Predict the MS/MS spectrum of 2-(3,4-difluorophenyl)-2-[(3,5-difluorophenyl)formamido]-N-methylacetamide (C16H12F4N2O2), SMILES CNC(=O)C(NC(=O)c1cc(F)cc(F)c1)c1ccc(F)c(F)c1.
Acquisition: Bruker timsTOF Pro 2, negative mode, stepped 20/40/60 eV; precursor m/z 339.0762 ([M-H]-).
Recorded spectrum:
strong (>30%): 282.0549 [C14H8F4NO-] 339.0779 [C16H11F4N2O2-]
medium (5-30%): 93.0156 113.0206 [C6H3F2-] 168.0244
weak (<5%): 197.0304 264.0457 308.0358 [C15H6F4NO2-]
CCS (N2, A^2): 182.2
